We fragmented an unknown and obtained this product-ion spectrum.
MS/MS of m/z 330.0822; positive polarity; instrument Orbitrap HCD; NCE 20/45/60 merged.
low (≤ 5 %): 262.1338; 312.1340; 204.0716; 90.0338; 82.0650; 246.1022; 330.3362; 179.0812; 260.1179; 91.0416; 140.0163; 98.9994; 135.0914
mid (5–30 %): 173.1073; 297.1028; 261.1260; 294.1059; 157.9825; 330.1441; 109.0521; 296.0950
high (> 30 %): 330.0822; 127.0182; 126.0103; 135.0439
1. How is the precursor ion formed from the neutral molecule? [M+H]+
2. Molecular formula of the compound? C17H16ClN3S
3. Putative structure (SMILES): N#Cc1cc2c(nc1SCc1ccc(Cl)nc1)CCCCC2
